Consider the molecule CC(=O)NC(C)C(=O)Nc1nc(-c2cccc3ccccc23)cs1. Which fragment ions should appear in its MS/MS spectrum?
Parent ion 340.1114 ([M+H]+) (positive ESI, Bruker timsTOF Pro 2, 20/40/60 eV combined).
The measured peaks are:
HIGH (over 30%): 227.0641 | MID (5 to 30%): 141.0703	152.0623	184.0343	185.0422	229.0611	340.1112 | LOW (up to 5%): 86.0600	167.0732	168.0804	200.0530	322.1009
